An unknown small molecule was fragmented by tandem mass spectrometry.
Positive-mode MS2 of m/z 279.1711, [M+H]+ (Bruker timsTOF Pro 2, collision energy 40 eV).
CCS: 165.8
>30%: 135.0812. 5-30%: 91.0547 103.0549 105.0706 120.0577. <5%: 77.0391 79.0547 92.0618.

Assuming [M+H]+, what neutral mass results? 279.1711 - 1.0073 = 278.1638 Da.
My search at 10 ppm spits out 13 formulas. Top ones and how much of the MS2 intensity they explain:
C15H22N2O3 +2.8 ppm, 98%
C13H19FN6 -6.1 ppm, 25%
C8H19FN8O2 +8.4 ppm, 76%
Fragments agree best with C15H22N2O3, which has 6 rings plus double bonds and a +2.8 ppm error.
Peak-by-peak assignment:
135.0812 C9H11O+, loss of C6H12N2O2
120.0577 C8H8O+, loss of C7H15N2O2
105.0706 C8H9+, loss of C7H14N2O3
103.0549 C8H7+, loss of C7H16N2O3
91.0547 C7H7+, loss of C8H16N2O3; benzyl/tropylium
79.0547 C6H7+, loss of C9H16N2O3
77.0391 C6H5+, loss of C9H18N2O3; phenyl
Putative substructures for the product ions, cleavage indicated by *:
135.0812 *Cc1ccc(C)c(OC)c1
120.0577 *c1ccc(C)c(OC)c1
105.0706 *Cc1ccc(C)c(*)c1
103.0549 *Cc1ccc(C)c(*)c1
The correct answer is (2R,3S)-4-[(3-methoxy-4-methylphenyl)methyl]-2-methylmorpholine-3-carboxamide, C15H22N2O3, SMILES CC1OCCN(Cc2ccc(C)c(OC)c2)C1C(N)=O.
